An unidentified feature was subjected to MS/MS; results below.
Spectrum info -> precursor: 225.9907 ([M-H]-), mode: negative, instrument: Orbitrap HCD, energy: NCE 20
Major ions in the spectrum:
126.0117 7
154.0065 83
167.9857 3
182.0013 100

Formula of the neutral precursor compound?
C9H6ClNO4
Functional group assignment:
carboxylic acid, benzene ring, aryl chloride
2D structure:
O=C(O)Cn1c(=O)oc2ccc(Cl)cc21
